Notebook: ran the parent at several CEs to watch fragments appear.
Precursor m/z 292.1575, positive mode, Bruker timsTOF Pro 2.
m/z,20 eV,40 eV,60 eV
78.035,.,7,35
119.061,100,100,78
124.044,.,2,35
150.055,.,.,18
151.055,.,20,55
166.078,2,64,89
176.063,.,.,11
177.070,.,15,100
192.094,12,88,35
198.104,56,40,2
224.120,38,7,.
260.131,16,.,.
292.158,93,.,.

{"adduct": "[M+H]+", "fragments": "260.131 C13H15FN5+, 224.120 C11H15FN3O+, 198.104 C9H13FN3O+, 192.094 C10H11FN3+, 176.063 C9H7FN3+, 166.078 C8H9FN3+, 124.044 C6H5FN2+", "formula": "C14H18FN5O", "smiles": "CCc1ncnc(N2CC(OC)CC2c2ncc[nH]2)c1F"}
